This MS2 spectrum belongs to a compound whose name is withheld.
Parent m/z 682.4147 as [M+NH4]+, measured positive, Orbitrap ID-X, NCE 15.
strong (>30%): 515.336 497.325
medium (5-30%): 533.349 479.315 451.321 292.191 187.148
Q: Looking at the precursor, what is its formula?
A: C36H60NO11+
Q: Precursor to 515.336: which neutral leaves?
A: C5H13NO5
Q: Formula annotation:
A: C36H56O11
Q: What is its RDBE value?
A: 9
Q: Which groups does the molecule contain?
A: carboxylic acid; ester; alcohol; methoxy; glycoside
Q: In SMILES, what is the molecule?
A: COC(=O)C1(C)CCC2(C(=O)O)CCC3(C)C(=CCC4C5(C)CC(O)C(OC6OCC(O)C(O)C6O)C(C)(CO)C5CCC43C)C2C1
Q: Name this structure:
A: Esculentoside B
Q: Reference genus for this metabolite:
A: Phytolacca
